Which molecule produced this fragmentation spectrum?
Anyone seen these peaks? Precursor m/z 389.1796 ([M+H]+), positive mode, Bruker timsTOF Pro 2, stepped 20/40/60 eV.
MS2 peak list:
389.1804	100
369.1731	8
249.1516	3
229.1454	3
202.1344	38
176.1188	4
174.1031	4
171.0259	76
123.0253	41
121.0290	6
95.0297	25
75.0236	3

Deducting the [M+H]+ adduct from the precursor gives 389.1796 - 1.0073 = 388.1723 Da.
Of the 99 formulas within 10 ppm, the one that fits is C20H22F2N4O2 (+3.2 ppm, RDBE 11).
Fragment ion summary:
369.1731 C20H22FN4O2+, loss of hydrogen fluoride (FH)
202.1344 C12H16N3+, loss of C8H7F2NO2
171.0259 C8H5F2O2+, loss of C12H18N4
121.0290 C7H5O2+, loss of C13H18F2N4
95.0297 C6H4F+, loss of C14H19FN4O2
Annotated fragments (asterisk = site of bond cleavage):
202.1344 *CCN(CC*)c1ncc2c(n1)CCCC2
171.0259 *C(=O)c1ccccc1OC(F)F
121.0290 *Oc1ccccc1C(*)=O
Confirmed: O=C(c1ccccc1OC(F)F)N1CCN(c2ncc3c(n2)CCCC3)CC1 (C20H22F2N4O2).
